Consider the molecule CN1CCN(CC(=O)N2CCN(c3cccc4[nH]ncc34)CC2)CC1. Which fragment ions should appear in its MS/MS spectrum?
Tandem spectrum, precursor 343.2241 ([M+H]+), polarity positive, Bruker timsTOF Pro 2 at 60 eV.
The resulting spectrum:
{"mz": [70.0652, 82.0650, 83.0614, 97.0757, 98.0841, 99.0819, 112.1001, 113.1079, 144.0594, 158.0707, 160.0872, 171.0824, 200.1047],
 "abundance": [96.6, 4.9, 20.4, 6.0, 97.2, 3.2, 3.1, 100.0, 3.0, 3.4, 5.2, 2.2, 4.0],
 "ion": ["C4H8N+", "C5H8N+", "C4H7N2+", "C5H9N2+", "C5H10N2+", "", "C6H12N2+", "C6H13N2+", "", "C9H8N3+", "C9H10N3+", "", ""]}
Collision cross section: 191.2
